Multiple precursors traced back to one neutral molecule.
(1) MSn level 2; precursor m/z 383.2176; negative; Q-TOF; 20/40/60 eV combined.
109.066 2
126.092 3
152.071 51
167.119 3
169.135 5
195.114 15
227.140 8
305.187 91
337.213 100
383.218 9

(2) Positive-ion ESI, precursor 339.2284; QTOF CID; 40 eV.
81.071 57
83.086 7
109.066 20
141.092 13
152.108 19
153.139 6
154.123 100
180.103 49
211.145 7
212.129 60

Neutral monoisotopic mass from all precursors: 338.2194 from 383.2176 as [M+HCOO]-; 338.2211 from 339.2284 as [M+H]+.
Q: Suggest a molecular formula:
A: C18H30N2O4
Q: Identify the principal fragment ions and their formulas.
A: from the [M+HCOO]- precursor, 337.213 C18H29N2O4-; 305.187 C17H25N2O3-; 227.140 C11H19N2O3-; 195.114 C10H15N2O2-; 152.071 C8H10NO2-
Q: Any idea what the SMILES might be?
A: COC(=O)C1CCC(C(=O)NCCNC(=O)CC2CCCC2)CC1
